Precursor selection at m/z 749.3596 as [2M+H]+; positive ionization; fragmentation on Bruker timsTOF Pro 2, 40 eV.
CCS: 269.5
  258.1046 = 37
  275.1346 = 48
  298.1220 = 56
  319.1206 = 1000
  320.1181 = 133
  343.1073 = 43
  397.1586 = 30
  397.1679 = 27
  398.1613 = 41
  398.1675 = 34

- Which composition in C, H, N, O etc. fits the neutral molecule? C19H23FN4O3
- Give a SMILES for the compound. CC(C)(C)OC(=O)N1CC(CNC(=O)c2ccn(-c3ccccc3F)n2)C1
